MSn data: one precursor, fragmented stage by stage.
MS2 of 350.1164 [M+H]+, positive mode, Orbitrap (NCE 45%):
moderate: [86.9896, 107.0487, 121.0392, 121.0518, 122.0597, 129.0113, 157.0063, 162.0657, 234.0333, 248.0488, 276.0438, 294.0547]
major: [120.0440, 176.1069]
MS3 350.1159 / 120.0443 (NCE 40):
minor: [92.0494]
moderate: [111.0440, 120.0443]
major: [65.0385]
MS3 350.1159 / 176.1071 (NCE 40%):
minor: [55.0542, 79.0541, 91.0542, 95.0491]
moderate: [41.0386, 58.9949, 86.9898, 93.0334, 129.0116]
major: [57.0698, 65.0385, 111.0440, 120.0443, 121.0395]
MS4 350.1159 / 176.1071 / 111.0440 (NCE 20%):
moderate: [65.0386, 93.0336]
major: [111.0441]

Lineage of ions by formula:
C16H20N3O4S+, minus C9H14N2O3S gives C7H6NO+
C16H20N3O4S+, minus C5H6N2O3S gives C11H14NO+
formula	C16H19N3O4S
smiles	C(=NNC1=NC(=O)C(CC(=O)O)S1)c1ccc(OCCCC)cc1
